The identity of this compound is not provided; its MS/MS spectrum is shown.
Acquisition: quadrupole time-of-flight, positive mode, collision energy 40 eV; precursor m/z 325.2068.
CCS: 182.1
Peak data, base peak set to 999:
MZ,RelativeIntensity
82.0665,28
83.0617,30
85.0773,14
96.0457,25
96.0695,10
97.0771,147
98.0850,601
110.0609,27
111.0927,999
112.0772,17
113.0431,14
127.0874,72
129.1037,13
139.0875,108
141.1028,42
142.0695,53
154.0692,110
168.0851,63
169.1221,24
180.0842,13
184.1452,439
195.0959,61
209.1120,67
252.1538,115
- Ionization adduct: [M+H]+
- Deduce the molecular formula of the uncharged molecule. C16H28N4OS
- Can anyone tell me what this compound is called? 2-{4-[(4-tert-butyl-1,3-thiazol-2-yl)methyl]piperazin-1-yl}-N,N-dimethylacetamide
- Can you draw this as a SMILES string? CN(C)C(=O)CN1CCN(Cc2nc(C(C)(C)C)cs2)CC1
